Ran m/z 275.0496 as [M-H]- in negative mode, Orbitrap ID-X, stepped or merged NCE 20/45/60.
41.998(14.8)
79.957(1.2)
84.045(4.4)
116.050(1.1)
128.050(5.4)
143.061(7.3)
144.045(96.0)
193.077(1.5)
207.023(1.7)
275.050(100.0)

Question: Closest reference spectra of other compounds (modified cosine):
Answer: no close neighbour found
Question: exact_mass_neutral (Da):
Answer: 276.0569
Question: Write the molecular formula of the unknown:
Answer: C13H12N2O3S
Question: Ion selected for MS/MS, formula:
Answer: C13H11N2O3S-
Question: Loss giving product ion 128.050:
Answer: C4H5NO3S
Question: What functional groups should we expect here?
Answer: amide, sulfonamide, benzene ring, pyridine
Question: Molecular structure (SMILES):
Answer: O=C(NS(=O)(=O)c1cccc2ncccc12)C1CC1
